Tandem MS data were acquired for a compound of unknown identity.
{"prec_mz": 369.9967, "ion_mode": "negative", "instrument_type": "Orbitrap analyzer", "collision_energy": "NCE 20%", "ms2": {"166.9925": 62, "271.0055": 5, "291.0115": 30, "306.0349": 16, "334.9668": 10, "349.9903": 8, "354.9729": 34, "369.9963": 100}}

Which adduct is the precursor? [M-H]-. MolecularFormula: C13H7F6NO3S. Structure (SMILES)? COc1ccc(NS(=O)(=O)c2c(F)c(F)c(F)c(F)c2F)cc1F. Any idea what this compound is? Batabulin.
